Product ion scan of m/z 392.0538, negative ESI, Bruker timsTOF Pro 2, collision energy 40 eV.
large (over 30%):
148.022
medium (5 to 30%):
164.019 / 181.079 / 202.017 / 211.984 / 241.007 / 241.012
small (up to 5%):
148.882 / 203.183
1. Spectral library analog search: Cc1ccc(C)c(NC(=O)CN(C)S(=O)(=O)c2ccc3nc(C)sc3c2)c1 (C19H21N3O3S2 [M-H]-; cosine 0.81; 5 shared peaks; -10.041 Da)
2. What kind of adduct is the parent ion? [M-H]-
3. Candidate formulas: C17H16FN3O3S2 (-1.6 ppm), C10H22ClFN5O2PS2 (-3.6 ppm), C12H11F4N7O2S (-5.2 ppm), C23H8F5N (+8.6 ppm), C13H16ClN3O9 (+9.1 ppm); 190 CHNOPSFCl formulas within 10 ppm
4. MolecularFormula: C17H16FN3O3S2
5. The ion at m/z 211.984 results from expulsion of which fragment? C9H9FN2O
6. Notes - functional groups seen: amide; sulfonamide; benzene ring; thiazole; aryl fluoride
7. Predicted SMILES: Cc1nc2ccc(S(=O)(=O)N(C)CC(=O)Nc3ccc(F)cc3)cc2s1
